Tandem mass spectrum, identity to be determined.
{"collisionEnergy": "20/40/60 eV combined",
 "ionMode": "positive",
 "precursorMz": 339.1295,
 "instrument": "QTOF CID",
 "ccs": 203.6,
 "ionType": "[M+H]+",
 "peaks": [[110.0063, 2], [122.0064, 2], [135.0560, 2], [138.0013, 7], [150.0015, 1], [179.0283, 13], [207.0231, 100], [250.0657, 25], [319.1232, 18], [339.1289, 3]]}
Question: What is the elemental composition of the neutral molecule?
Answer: C15H19FN4O2S
Question: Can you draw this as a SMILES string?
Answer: c1nc2sc(C(=O)N3CCNCC(C)(F)C3)c(C)c2c(=O)n1C
